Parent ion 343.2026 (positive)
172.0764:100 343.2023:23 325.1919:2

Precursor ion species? [M+H]+
Composition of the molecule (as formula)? C20H26N2O3
Identify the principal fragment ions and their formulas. 172.0764 C11H10NO+
Substructures: amide, alcohol, benzene ring, indole, pyrrolidine
Translate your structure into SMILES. CCn1cc(C(=O)N2CCCC2C2COCCC2O)c2ccccc21
Instrument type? Bruker timsTOF Pro 2
Collision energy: 20 eV
Collision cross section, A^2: 184.8
